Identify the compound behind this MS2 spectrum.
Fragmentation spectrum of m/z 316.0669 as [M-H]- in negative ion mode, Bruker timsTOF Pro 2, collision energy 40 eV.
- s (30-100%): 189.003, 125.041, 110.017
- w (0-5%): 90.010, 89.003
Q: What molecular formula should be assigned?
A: C13H16FNO5S
Q: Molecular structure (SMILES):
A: COc1cc(S(=O)(=O)N2CCCCC2C(=O)O)ccc1F
